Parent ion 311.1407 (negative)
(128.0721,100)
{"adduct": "[M-H]-", "candidate_formulas": "C9H22FN6O3P (+1.5 ppm), C18H20N2O3 (+1.9 ppm), C15H24ClF3O (+3.8 ppm), C14H24F3O2P (+4.4 ppm), C15H24N2O3S (-8.9 ppm); 37 CHNOPSFCl formulas within 10 ppm", "formula": "C18H20N2O3", "fragments": "128.0721 C6H10NO2-", "smiles": "c1cccc2ccc(CNC(=O)N3CCC(C)(C(=O)O)C3)cc12", "instrument": "Bruker timsTOF Pro 2", "collision_energy": "40 eV", "ccs": "176.9"}
